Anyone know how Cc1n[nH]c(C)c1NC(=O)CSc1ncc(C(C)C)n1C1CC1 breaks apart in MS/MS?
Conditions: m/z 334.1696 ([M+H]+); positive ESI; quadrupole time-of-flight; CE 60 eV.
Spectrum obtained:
80.0506 31 C5H6N+
83.9916 38
92.0508 100 C6H6N+
109.0767 24 C6H9N2+
112.0225 20
124.0900 30
125.0176 21
126.0381 27 C6H8NS+
127.0340 21
133.0768 25 C8H9N2+
139.0333 58 C6H7N2S+
141.0485 23 C6H9N2S+
153.0488 46 C7H9N2S+
161.1084 57
167.0645 40 C8H11N2S+
181.0804 20 C9H13N2S+
Ion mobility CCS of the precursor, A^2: 184.6
